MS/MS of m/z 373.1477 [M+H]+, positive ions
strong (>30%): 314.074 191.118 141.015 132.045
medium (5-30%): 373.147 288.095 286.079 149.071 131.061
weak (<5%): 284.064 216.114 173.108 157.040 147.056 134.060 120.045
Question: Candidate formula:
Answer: C19H18F2N4O2
Question: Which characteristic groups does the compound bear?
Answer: amide, aniline nitrogen, benzene ring, aryl fluoride
Question: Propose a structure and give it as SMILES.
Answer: CC(C)NC(=O)c1ccccc1NCc1noc(-c2ccc(F)cc2F)n1
Question: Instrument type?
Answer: Bruker timsTOF Pro 2
Question: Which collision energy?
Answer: 20 eV
Question: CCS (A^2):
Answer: 188.8
